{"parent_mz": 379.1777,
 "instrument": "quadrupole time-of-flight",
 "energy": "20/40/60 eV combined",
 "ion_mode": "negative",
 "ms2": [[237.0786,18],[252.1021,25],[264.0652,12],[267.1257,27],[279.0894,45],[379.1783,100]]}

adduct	[M-H]-
candidate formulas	C21H24N4O3 (+0.4 ppm), C14H29FN6OS2 (+5.6 ppm), C17H30ClFN2O4 (-7.5 ppm), C19H31F3S2 (+8.0 ppm), C19H34Cl2O3 (-9.3 ppm); 68 CHNOPSFCl formulas within 10 ppm
formula	C21H24N4O3
fragments	279.0894 C15H11N4O2-; 267.1257 C15H15N4O-; 237.0786 C13H9N4O-
smiles	COc1ccc(-n2c(C)c(C)c3c(NC(=O)C4CCOCC4)ncnc32)cc1
name	N-[7-(4-methoxyphenyl)-5,6-dimethyl-7H-pyrrolo[2,3-d]pyrimidin-4-yl]oxane-4-carboxamide
